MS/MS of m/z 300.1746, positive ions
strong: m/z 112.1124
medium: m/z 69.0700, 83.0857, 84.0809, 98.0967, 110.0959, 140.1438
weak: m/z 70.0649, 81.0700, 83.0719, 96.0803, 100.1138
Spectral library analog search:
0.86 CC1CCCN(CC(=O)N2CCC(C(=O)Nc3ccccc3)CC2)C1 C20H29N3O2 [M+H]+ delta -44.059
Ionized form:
[M+H]+
Neutral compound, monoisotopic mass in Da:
299.1667
Formula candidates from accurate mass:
C14H25N3O2S (+1.9 ppm), C12H27FNO4P (+3.8 ppm), C19H22FNO (-4.1 ppm), C11H24ClF2N5 (-5.0 ppm); 18 CHNOPSFCl formulas within 10 ppm
Deduce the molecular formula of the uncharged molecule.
C14H25N3O2S
Report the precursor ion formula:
C14H26N3O2S+
Any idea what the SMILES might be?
S(=O)(=O)(CC1(C#N)CC1)NC(C)CN1CCCC(C)C1
Instrument:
Bruker timsTOF Pro 2
Which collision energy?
60 eV
Collision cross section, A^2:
166.4
